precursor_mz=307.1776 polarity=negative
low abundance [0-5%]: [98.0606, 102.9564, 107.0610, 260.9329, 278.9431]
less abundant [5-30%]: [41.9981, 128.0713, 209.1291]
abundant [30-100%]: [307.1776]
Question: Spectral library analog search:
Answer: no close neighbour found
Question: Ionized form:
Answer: [M-H]-
Question: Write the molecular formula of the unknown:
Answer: C15H24N4O3
Question: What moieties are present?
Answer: urea; piperidine
Question: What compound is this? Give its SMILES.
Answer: CCNC(=O)N1CCCCC1c1nnc(C2CCOCC2)o1
Question: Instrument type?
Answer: Orbitrap ID-X
Question: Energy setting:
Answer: NCE 20%
